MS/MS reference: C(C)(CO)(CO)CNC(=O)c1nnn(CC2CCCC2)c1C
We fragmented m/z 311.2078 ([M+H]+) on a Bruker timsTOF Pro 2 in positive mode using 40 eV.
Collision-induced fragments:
- strong (>30%): 83.086 [C6H11+], 192.114 [C10H14N3O+], 136.113
- medium (5-30%): 124.113, 164.108, 83.013 [C4H3O2+], 110.035 [C4H4N3O+], 138.128
CCS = 180.6
